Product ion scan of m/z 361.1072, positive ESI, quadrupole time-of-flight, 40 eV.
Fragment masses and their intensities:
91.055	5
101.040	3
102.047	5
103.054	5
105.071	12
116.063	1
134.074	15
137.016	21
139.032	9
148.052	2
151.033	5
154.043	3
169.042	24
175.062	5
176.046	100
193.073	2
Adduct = [M+H]+
Formula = C17H17ClN4O3
Groups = amide, phenol, methoxy, benzene ring, pyridine, pyrazole, aryl chloride
Smiles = COCC(NC(=O)c1cnc2c(cnn2C)c1O)c1ccc(Cl)cc1
